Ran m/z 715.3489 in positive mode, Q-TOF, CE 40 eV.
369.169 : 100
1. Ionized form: [2M+Na]+
2. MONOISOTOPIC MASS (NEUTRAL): 346.1794
3. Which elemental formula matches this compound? C21H22N4O
